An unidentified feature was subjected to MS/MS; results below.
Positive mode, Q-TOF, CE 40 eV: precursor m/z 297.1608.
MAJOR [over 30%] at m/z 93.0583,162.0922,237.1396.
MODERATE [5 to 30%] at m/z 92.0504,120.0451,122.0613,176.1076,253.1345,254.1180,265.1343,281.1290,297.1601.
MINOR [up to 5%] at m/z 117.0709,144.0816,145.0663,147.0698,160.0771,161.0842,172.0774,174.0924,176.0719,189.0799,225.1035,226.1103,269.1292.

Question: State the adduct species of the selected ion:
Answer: [M+H]+
Question: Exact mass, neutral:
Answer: 296.1525
Question: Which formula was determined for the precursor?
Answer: C18H21N2O2+
Question: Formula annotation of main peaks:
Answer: 237.1396 C16H17N2+; 162.0922 C10H12NO+; 93.0583 C6H7N+
Question: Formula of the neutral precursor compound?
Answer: C18H20N2O2
Question: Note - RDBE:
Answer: 10
Question: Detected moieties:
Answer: amide, methoxy, benzene ring, pyridine
Question: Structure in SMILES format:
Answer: COc1ccc(C)c2c1N(C(=O)c1ccc(C)nc1)CCC2
